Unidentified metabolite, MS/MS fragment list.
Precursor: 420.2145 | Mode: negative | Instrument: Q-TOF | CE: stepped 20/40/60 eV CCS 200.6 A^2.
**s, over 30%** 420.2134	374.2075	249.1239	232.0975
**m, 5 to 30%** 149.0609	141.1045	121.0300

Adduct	[M+HCOO]-
Neutral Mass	375.2158
Precursor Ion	C21H30N3O6-
Fragments	374.2075 C20H28N3O4-; 249.1239 C13H17N2O3-; 232.0975 C13H14NO3-; 141.1045 C7H13N2O-; 121.0300 C7H5O2-
Neutral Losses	CH2O2 (formic acid from the adduct) to 374.2075
Formula	C20H29N3O4
Rdbe	8
Groups	amide, urea, benzene ring
Smiles	O=C(CCNC(=O)NC1CCCCC1)NCCc1ccc2c(c1)OCCO2
Name	3-[(cyclohexylcarbamoyl)amino]-N-[2-(2,3-dihydro-1,4-benzodioxin-6-yl)ethyl]propanamide
